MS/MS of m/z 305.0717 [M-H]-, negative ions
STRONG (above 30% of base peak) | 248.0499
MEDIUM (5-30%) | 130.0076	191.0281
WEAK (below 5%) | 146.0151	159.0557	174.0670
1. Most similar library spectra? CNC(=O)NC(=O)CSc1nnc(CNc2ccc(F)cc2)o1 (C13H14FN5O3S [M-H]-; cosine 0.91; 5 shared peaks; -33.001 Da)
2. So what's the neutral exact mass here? 306.0787
3. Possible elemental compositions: C13H14N4O3S (+1.0 ppm), C10H18ClF3N2OS (+3.0 ppm), C10H21ClFO5P (-3.1 ppm), C10H21ClF2N2S2 (-4.2 ppm); 34 CHNOPSFCl formulas within 5 ppm
4. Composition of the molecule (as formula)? C13H14N4O3S
5. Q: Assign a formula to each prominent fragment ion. 248.0499 C11H10N3O2S-; 191.0281 C9H7N2OS-; 130.0076 C3H4N3OS-
6. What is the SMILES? c1ccccc1Cc1nnc(SCC(=O)NC(=O)NC)o1
7. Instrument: Orbitrap ID-X
8. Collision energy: 15% (normalized)
